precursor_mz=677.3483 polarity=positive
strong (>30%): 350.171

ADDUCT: [2M+Na]+
FORMULA: C16H21N7O
FRAGMENTS: 350.171 C16H21N7NaO+
INSTRUMENT: Bruker timsTOF Pro 2
COLLISION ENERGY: 20 eV
CCS: 260.8
